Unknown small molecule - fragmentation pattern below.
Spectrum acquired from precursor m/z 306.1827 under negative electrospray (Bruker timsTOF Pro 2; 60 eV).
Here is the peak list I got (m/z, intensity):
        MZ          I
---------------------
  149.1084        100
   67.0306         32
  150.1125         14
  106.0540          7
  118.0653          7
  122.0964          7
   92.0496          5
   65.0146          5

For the [M-H]- case the neutral comes to 306.1827 + 1.0073 = 307.1900 Da.
Taking C16H25N3O3 from the 15 candidates at 10 ppm (+1.3 ppm error, RDBE 6).
Top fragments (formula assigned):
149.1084 C9H13N2-, loss of C7H11NO3
118.0653 C8H8N-, loss of C8H16N2O3
106.0540 C6H6N2-, loss of C10H18NO3
92.0496 C6H6N-, loss of C10H18N2O3
67.0306 C3H3N2-, loss of C13H21NO3
65.0146 C3HN2-, loss of C13H23NO3
Fragmentation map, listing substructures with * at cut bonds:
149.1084 *c1cnn(C2CCCCC2)c1
67.0306 *c1cnn(*)c1
65.0146 *c1cnn(*)c1
Pretty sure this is c1nn(C2CCCCC2)cc1C(=O)NC(C(=O)O)C(C)(C)C - formula checks out as C16H25N3O3.
